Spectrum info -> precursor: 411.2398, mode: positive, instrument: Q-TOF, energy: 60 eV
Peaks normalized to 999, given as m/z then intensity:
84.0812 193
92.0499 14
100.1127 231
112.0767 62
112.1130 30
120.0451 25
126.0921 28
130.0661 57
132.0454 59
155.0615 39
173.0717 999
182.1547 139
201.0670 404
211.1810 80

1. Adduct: [M+H]+
2. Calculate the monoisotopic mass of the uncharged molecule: 410.2318
3. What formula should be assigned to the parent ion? C23H31N4O3+
4. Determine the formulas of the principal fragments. 211.1810 C12H23N2O+, 201.0670 C11H9N2O2+, 182.1547 C11H20NO+, 173.0717 C10H9N2O+, 132.0454 C8H6NO+, 112.0767 C6H10NO+, 100.1127 C6H14N+, 84.0812 C5H10N+
5. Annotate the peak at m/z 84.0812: C5H10N+
6. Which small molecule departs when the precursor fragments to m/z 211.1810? C11H8N2O2
7. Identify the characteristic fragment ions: 84.0812 = tetrahydropyridinium (piperidine type)
8. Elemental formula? C23H30N4O3
9. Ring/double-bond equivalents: 11
10. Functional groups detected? amide, benzene ring, piperidine, pyrimidine
11. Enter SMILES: O=C(CCc1nc2ccccc2c(=O)[nH]1)N1CCC(C(=O)N2CCCCCC2)CC1
